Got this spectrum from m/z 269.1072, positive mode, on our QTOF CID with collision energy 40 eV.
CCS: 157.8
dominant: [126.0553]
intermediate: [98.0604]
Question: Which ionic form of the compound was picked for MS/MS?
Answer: [M+H]+
Question: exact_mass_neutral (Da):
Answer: 268.0994
Question: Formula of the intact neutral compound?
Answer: C11H16N4O2S
Question: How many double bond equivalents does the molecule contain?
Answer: 6
Question: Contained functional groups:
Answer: imide, thioether
Question: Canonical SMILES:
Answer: CC(C)n1cnnc1SCCN1C(=O)CCC1=O
